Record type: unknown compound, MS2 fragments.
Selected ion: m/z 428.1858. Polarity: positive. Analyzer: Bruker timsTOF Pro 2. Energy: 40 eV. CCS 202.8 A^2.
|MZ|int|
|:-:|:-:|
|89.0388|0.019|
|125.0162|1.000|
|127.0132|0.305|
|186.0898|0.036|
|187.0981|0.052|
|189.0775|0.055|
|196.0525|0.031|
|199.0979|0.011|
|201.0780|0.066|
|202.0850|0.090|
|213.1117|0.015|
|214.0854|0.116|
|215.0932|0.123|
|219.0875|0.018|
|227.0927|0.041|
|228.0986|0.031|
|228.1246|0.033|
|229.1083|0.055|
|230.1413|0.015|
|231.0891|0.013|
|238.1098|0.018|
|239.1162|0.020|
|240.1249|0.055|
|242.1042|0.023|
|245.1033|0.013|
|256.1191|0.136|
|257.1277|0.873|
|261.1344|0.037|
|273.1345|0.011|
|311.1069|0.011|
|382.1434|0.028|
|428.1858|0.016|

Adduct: [M+H]+
Formula: C22H26ClN5O2
Smiles: CCOC(=O)c1cnc2c(c(C)nn2C)c1N1CCN(Cc2ccc(Cl)cc2)CC1
